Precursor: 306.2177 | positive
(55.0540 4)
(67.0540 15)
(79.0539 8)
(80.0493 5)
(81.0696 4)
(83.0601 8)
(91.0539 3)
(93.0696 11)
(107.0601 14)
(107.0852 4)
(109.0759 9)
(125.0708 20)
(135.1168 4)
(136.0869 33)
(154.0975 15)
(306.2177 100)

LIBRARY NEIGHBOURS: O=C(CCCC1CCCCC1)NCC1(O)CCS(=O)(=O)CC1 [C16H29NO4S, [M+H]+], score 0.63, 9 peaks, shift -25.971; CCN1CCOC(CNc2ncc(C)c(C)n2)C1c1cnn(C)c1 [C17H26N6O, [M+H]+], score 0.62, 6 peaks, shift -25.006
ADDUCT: [M+H]+
FORMULA: C17H27N3O2
SMILES: Cn1nccc1C1(O)CN(C(=O)CCCC2CCCCC2)C1
INSTRUMENT: Orbitrap ID-X, MSn scans merged into one pseudo-MS2
COLLISION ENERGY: stepped or merged NCE 15/20/40/60
